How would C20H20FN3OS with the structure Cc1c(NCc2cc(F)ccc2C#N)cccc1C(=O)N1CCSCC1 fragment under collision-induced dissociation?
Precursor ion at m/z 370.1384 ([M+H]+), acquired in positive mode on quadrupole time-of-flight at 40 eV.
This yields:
239.098	999	C15H12FN2+
267.093	693	C16H12FN2O+
224.075	194	C14H9FN2+
105.058	151
222.072	144	C15H9FN+
238.091	70	C15H11FN2+
212.087	65	C14H11FN+
134.041	58	C8H5FN+
210.071	56	C14H9FN+
133.052	34	C8H7NO+
198.072	34
104.050	28
237.083	24	C15H10FN2+
219.092	22	C15H11N2+
